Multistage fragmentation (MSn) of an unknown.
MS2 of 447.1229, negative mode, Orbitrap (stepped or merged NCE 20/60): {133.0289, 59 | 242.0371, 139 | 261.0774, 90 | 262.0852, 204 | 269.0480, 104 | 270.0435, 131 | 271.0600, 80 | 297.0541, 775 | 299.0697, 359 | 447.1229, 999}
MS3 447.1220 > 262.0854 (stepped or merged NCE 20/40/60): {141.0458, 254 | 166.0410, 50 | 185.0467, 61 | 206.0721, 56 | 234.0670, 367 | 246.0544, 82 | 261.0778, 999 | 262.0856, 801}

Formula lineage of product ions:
C24H20ClN4O3- -(C9H10ClO2)-> C15H10N4O-
- What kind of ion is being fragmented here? [M-H]-
- Suggest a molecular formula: C24H21ClN4O3
- Assigned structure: c1(=O)c2c(nc3cc(-c4ccccc4Cl)[nH]n13)CN(C(=O)Cc1ccccc1OC)CC2
